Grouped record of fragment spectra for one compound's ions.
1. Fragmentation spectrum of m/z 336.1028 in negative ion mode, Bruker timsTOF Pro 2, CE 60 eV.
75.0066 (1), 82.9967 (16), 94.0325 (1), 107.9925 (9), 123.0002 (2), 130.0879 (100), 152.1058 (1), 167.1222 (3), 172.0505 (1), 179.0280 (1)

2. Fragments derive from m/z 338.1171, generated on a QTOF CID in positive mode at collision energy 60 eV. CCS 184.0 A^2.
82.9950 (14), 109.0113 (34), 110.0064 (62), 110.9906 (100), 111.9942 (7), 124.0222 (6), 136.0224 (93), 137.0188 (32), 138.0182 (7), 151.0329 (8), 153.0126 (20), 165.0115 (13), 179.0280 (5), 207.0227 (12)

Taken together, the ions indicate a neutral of 337.1101 from 336.1028 as [M-H]-, 337.1098 from 338.1171 as [M+H]+.
formula	C15H19N3O4S
fragments	from the [M-H]- precursor, 130.0879 C6H12NO2-, 82.9967 C4H3S-
smiles	CC(C)(C)C(NC(=O)CCc1nnc(-c2ccsc2)o1)C(=O)O
